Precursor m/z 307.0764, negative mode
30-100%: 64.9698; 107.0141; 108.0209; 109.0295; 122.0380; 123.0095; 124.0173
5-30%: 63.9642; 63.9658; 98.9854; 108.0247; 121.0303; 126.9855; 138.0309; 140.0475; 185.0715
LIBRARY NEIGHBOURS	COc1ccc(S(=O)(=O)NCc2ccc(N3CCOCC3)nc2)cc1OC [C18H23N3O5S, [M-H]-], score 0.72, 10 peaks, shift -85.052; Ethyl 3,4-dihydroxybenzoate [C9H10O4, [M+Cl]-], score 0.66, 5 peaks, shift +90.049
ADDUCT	[M-H]-
NEUTRAL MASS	308.0831
FORMULA	C14H16N2O4S
FRAGMENTS	122.0380 C7H6O2-; 121.0303 C7H5O2-; 64.9698 HO2S-; 63.9642 O2S-
SMILES	COc1ccc(S(=O)(=O)NCc2ccncc2)cc1OC
NAME	3,4-dimethoxy-N-[(pyridin-4-yl)methyl]benzene-1-sulfonamide
INSTRUMENT	Bruker timsTOF Pro 2
COLLISION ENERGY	60 eV
CCS	173.2
